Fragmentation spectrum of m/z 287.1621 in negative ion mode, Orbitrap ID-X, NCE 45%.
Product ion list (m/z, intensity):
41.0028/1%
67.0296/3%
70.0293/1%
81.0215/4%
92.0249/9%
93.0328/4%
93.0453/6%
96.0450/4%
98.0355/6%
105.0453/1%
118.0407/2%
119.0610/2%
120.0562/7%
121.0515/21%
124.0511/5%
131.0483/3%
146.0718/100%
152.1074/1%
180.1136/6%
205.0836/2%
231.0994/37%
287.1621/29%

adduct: [M-H]-
formula: C14H20N6O
groups: amide; pyrazole
smiles: n1(C)nccc1-c1n[nH]nc1C(=O)N(C)C1CC(C)(C)C1
